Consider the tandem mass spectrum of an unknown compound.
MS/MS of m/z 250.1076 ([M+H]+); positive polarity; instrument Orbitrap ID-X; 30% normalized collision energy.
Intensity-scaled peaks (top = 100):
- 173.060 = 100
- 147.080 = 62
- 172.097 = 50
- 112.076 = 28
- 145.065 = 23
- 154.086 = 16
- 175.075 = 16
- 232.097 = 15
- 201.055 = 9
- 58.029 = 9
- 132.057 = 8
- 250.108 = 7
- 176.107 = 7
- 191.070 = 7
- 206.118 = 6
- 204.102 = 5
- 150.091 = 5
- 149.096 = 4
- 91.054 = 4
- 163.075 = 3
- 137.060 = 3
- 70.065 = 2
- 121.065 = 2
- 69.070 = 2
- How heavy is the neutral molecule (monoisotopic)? 249.1001
- Assign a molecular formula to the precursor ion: C13H16NO4+
- Which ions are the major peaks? 232.097 C13H14NO3+; 201.055 C12H9O3+; 175.075 C11H11O2+; 173.060 C11H9O2+; 147.080 C10H11O+; 145.065 C10H9O+; 132.057 C9H8O+; 58.029 C2H4NO+
- Ion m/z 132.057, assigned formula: C9H8O+
- Can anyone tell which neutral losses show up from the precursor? H2O (water) to 232.097
- Molecular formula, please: C13H15NO4
- RDBE: 7
- Contained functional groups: carboxylic acid; lactam; methoxy; benzene ring
- State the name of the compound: 2-(3-methoxyphenyl)-1-methyl-5-oxopyrrolidine-3-carboxylic acid
- Structure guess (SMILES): COc1cccc(C2C(C(=O)O)CC(=O)N2C)c1
